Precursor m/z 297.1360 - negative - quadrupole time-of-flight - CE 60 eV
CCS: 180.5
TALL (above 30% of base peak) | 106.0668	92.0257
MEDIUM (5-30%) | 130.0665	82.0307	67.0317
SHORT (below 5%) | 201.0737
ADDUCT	[M-H]-
CANDIDATE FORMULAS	C16H18N4O2 (+1.0 ppm), C11H21F3N4S (-2.1 ppm), C11H18F4N4O (+5.4 ppm), C9H23FN6S2 (+7.8 ppm); 27 CHNOPSFCl formulas within 10 ppm
FORMULA	C16H18N4O2
FRAGMENTS	130.0665 C9H8N-, 106.0668 C7H8N-, 92.0257 C4H2N3-, 82.0307 C4H4NO-, 67.0317 C3H3N2-
GROUPS	amide; lactam; benzene ring; pyrazole
NAME	N-[1-(4-methylphenyl)-2-oxopiperidin-3-yl]-1H-pyrazole-3-carboxamide
SMILES	Cc1ccc(N2CCCC(NC(=O)c3cc[nH]n3)C2=O)cc1
